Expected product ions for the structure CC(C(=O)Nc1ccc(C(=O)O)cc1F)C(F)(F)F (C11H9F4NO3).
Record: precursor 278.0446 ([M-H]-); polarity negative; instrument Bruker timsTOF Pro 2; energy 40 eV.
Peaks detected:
110.041	17	C6H5FN-
116.015	38	C7H2NO-
118.031	3
126.035	6
136.020	100	C7H3FNO-
146.041	8	C9H5FN-
154.030	23	C10H4NO-
174.036	35	C10H5FNO-
194.042	36	C10H6F2NO-
198.020	3
214.048	40	C10H7F3NO-
218.025	28	C11H5FNO3-
Ion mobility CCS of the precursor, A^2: 152.2
